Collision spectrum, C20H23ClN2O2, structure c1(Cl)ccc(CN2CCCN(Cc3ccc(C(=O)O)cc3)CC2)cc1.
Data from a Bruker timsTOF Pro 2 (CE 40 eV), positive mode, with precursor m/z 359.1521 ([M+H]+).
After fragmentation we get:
```text
107.0492 (0.03);
125.0157 (1.00);
135.0445 (0.21);
154.0417 (0.04);
164.0712 (0.06);
178.0863 (0.04);
192.1018 (0.05);
233.1292 (0.03)
```
